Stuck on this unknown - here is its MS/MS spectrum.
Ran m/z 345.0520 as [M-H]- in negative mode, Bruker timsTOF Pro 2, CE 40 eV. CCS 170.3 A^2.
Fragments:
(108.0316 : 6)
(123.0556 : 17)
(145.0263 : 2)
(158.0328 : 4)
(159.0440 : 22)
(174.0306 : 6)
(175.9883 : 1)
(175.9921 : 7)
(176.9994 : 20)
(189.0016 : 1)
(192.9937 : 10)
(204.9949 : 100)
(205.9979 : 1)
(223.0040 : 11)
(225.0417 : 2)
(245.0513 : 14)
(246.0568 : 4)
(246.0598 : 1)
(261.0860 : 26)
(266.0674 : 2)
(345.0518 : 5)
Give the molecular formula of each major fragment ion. 204.9949 C8H4F3OS-, 192.9937 C7H4F3OS-, 123.0556 C6H7N2O-. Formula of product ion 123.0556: C6H7N2O-. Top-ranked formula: C14H13F3N2O3S. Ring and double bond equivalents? 8. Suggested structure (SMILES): FC(F)(F)c1ccc(C)c(S(=O)(=O)Nc2cccn(C)c2=O)c1.
